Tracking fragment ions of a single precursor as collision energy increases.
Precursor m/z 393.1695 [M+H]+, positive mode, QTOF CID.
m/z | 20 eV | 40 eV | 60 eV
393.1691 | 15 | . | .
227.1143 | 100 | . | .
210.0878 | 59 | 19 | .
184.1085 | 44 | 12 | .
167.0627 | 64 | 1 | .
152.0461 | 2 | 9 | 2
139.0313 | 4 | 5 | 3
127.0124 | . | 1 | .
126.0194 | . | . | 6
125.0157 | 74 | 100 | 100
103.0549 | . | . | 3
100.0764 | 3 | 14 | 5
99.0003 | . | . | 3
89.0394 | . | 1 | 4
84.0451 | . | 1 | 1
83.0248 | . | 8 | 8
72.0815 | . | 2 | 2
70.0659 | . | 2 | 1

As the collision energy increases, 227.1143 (C9H15N4O3+) gives way to 125.0157 (C7H6Cl+) as the dominant ion.
Fragments	227.1143 C9H15N4O3+, 210.0878 C9H12N3O3+, 184.1085 C8H14N3O2+, 167.0627 C10H12Cl+, 125.0157 C7H6Cl+, 100.0764 C5H10NO+
Formula	C19H25ClN4O3
Smiles	Cc1noc(C2CN(C(=O)NC(c3ccccc3Cl)C(C)C)CC(C)O2)n1
